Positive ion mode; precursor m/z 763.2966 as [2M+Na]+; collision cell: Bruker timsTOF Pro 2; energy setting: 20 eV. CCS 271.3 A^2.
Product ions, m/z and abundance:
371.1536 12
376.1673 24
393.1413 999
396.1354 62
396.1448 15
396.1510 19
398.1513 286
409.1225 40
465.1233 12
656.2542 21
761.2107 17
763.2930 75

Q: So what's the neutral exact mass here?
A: 370.1529
Q: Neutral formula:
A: C20H22N2O5
